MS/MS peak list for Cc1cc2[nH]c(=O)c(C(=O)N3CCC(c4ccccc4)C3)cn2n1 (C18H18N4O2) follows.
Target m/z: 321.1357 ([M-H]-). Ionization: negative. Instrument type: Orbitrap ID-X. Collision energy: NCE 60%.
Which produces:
peaks = [
    (41.9980, 17),
    (92.0501, 56),
    (93.0089, 12),
    (106.0406, 32),
    (119.0372, 21),
    (119.0485, 31),
    (120.0451, 100),
    (133.0527, 9),
    (146.0360, 9),
    (147.0434, 59),
    (148.0512, 52),
    (163.0509, 11),
    (164.0347, 18),
    (187.0740, 9),
    (191.0568, 15),
    (321.1349, 12)
]
